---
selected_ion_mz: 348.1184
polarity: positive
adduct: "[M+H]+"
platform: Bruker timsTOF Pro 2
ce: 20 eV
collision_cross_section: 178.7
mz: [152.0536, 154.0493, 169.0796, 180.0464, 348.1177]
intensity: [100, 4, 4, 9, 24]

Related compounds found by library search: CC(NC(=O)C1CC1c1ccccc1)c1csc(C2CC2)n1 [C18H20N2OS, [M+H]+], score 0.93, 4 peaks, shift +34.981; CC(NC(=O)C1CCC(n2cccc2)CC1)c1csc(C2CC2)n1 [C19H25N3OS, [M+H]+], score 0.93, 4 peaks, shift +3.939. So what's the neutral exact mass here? 347.1104. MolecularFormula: C17H18FN3O2S. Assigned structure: c1(F)cccc(C(=O)NCC(=O)NC2(c3nccs3)CCCC2)c1.
